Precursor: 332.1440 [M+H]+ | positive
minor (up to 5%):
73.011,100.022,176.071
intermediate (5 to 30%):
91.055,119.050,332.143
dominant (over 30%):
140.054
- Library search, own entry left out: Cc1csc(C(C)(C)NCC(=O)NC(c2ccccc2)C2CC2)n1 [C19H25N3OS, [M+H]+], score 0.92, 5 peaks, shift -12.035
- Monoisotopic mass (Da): 331.1354
- Formula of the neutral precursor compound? C17H21N3O2S
- functional_groups: amide; benzene ring; thiazole
- Structure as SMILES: Cc1cnc(C(C)(C)NC(=O)CNC(=O)c2ccccc2C)s1
- Which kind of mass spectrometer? Bruker timsTOF Pro 2
- CE: 20/40/60 eV combined
- CCS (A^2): 176.5
